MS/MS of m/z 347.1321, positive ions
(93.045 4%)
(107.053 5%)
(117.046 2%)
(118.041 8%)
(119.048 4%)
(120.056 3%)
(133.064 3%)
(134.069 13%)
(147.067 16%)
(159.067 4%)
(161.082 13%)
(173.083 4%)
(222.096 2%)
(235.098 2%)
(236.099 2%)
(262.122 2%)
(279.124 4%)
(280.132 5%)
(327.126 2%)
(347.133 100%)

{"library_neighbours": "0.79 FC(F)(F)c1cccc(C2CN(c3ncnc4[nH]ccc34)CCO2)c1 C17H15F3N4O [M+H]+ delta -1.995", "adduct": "[M+H]+", "neutral_mass": "346.1241", "formula": "C17H16F2N4O2", "fragments": "280.132 C16H16N4O+, 279.124 C16H15N4O+, 161.082 C8H9N4+, 159.067 C8H7N4+, 119.048 C8H7O+", "name": "2-[4-(difluoromethoxy)phenyl]-4-{7H-pyrrolo[2,3-d]pyrimidin-4-yl}morpholine", "smiles": "FC(F)Oc1ccc(C2CN(c3ncnc4[nH]ccc34)CCO2)cc1", "instrument": "Bruker timsTOF Pro 2", "collision_energy": "20/40/60 eV combined", "ccs": "180.8"}
